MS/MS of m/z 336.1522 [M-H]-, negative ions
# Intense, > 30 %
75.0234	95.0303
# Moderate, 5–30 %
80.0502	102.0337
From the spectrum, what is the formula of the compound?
C20H20FN3O
If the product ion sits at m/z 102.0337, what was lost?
C13H15FN2O
In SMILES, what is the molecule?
n1cc(CCC(=O)NC(c2ccccc2)c2cccc(F)c2)cn1C
Instrument:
Bruker timsTOF Pro 2
Which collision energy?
60 eV
CCS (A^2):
181.9
